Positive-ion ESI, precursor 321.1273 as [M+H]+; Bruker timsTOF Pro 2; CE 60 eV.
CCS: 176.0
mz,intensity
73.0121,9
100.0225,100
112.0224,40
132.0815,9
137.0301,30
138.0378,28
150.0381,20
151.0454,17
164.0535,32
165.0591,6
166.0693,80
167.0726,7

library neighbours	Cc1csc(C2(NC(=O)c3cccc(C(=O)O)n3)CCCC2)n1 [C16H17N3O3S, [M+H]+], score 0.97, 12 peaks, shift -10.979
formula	C16H20N2O3S
fragments	166.0693 C9H12NS+, 112.0224 C5H6NS+, 100.0225 C4H6NS+
smiles	COCc1ccc(C(=O)NC2(c3nc(C)cs3)CCCC2)o1
